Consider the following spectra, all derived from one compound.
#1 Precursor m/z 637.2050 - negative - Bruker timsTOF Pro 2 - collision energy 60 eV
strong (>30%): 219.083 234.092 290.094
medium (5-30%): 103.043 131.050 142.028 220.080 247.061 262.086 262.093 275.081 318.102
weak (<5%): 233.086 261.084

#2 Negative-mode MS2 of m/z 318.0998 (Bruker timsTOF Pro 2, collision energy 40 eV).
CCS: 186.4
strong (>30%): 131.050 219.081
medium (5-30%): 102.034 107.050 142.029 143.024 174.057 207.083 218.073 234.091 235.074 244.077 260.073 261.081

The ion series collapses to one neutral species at 319.1061 from 637.2050 as [2M-H]-; 319.1071 from 318.0998 as [M-H]-.
Question: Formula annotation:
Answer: C17H13N5O2
Question: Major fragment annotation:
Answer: from the [2M-H]- precursor, 318.102 C17H12N5O2-, 234.092 C16H12NO-, 142.028 C9H4NO-, 131.050 C9H7O-, 103.043 C7H5N-
Question: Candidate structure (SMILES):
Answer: c1ccc(-c2nnn[nH]2)cc1NC(=O)c1cc2cccc(C)c2o1
